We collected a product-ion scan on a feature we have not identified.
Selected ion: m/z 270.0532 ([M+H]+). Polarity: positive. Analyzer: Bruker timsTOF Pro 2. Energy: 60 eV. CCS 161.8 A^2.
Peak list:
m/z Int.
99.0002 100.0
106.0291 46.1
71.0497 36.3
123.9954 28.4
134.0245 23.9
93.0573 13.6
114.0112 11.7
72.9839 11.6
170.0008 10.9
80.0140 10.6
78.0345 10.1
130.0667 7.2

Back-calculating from [M+H]+, 270.0532 - 1.0073 yields a neutral mass of 269.0459 Da.
Mass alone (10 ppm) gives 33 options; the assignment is C12H12ClNO4, error +1.6 ppm, RDBE 7.
Explained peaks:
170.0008 C7H5ClNO2+, loss of C5H8O2
134.0245 C7H4NO2+, loss of C5H9ClO2
123.9954 C6H3ClN+, loss of C6H10O4
106.0291 C6H4NO+, loss of C6H9ClO3
93.0573 C6H7N+, loss of C6H6ClO4
80.0140 C4H2NO+, loss of C8H11ClO3
71.0497 C4H7O+, loss of C8H6ClNO3
Explained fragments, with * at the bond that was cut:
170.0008 *Nc1ccc(Cl)c(C(=O)O)c1
134.0245 *Nc1ccc(*)c(C(=O)O)c1
123.9954 *Nc1ccc(Cl)c(*)c1
71.0497 *C1CCCO1
The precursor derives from 2-chloro-5-[(2S)-oxolane-2-amido]benzoic acid (C12H12ClNO4), SMILES N(C(=O)C1CCCO1)c1ccc(Cl)c(C(=O)O)c1.
